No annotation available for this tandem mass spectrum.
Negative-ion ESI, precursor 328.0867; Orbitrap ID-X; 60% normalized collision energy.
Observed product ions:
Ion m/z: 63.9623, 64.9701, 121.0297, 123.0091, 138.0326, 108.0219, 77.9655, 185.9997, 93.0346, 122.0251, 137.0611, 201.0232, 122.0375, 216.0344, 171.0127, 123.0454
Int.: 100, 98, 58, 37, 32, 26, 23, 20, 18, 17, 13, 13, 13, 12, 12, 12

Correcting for [M-H]-, the parent compound comes out at 328.0867 + 1.0073 = 329.0940 Da.
Note: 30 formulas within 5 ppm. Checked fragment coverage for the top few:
C11H20FNO7S -1.4 ppm, 78%
C14H19NO6S +2.0 ppm, 100%
C15H15N5O2S -2.0 ppm, 75%
C12H21F2NO3S2 +2.7 ppm, 74%
C9H20ClN5O4S +4.6 ppm, 78%
Best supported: C14H19NO6S, mass error +2.0 ppm, RDBE 6.
Candidate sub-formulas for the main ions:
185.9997 C7H6O4S-, loss of C7H12NO2
121.0297 C7H5O2-, loss of C7H13NO4S
77.9655 NO2S-, loss of C14H18O4
64.9701 HO2S-, loss of C14H17NO4
63.9623 O2S-, loss of C14H18NO4
Note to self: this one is COc1ccc(S(=O)(=O)N2CCC(C(=O)O)CC2)c(OC)c1, C14H19NO6S.
